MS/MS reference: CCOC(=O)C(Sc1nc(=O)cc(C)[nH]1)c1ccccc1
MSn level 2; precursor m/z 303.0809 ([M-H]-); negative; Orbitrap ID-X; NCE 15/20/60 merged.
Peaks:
107.0244 <17%> "C5H3N2O-"
137.0059 <4%> "C7H5OS-"
149.0059 <13%> "C8H5OS-"
228.0354 <5%> "C12H8N2OS-"
229.0434 <3%> "C12H9N2OS-"
230.0515 <5%> "C12H10N2OS-"
257.0387 <100%> "C13H9N2O2S-"
303.0805 <12%> "C15H15N2O3S-"
